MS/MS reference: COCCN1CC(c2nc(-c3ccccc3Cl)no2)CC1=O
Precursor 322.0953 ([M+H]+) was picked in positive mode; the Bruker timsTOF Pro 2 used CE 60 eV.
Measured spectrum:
abundant [above 30% of base peak] | 82.0656 [C5H8N+] / 110.0609 [C6H8NO+]
less abundant [5-30%] | 111.0001 [C6H4Cl+] / 151.0072 [C7H4ClN2+] / 165.0222 [C8H6ClN2+] / 179.0010 [C8H4ClN2O+]
low abundance [below 5%] | 77.0380 [C6H5+] / 80.0498 [C5H6N+] / 88.0769 [C4H10NO+] / 95.0136 [C5H3O2+] / 99.0001 / 155.0606 [C10H7N2+] / 156.0693
